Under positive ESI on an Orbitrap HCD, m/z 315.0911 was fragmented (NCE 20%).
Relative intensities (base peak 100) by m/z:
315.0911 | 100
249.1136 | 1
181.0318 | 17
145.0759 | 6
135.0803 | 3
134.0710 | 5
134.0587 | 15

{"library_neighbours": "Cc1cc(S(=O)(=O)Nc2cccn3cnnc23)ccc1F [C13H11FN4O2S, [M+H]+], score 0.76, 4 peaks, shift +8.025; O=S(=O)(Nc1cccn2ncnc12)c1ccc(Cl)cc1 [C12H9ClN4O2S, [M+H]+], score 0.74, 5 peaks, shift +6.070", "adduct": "[M+H]+", "formula": "C15H14N4O2S", "smiles": "O=S(=O)(Nc1cccn2cnnc12)c1ccc2c(c1)CCC2", "name": "N-{[1,2,4]TRIAZOLO[4,3-A]PYRIDIN-8-YL}-2,3-DIHYDRO-1H-INDENE-5-SULFONAMIDE"}
